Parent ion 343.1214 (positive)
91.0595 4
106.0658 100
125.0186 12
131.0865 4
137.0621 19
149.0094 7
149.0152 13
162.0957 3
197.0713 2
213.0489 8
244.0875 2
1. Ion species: [M+H-CH3OH]+
2. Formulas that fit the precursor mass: C20H23ClN2O3 (+1.7 ppm), C10H24ClFN8O2S (-3.2 ppm), C12H27ClN4O5S (+3.4 ppm), C15H24Cl2N6O (+3.9 ppm), C24H23O2P (-8.6 ppm); 106 CHNOPSFCl formulas within 10 ppm
3. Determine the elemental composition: C20H23ClN2O3
4. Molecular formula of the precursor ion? C19H20ClN2O2+
5. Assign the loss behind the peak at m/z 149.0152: C10H14N2O2
6. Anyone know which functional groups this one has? amide, methoxy, benzene ring, aryl chloride
7. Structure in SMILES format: CCC(=O)NC(C(=O)NCC(OC)c1ccc(Cl)cc1)c1ccccc1
8. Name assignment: N-({[2-(4-chlorophenyl)-2-methoxyethyl]carbamoyl}(phenyl)methyl)propanamide
9. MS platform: Bruker timsTOF Pro 2
10. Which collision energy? 40 eV
11. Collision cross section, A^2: 189.4
